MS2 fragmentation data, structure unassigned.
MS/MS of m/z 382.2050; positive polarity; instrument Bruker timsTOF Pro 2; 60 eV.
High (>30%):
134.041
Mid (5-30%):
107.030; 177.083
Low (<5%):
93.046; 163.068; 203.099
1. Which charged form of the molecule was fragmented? [M+H]+
2. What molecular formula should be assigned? C21H24FN5O
3. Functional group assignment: amide, tertiary amine, nitrile, benzene ring, pyrimidine, aryl fluoride
4. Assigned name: N-{1-[(2-cyano-4-fluorophenyl)methyl]azepan-4-yl}-N-[(pyrimidin-5-yl)methyl]acetamide
5. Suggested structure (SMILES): CC(=O)N(Cc1cncnc1)C1CCCN(Cc2ccc(F)cc2C#N)CC1
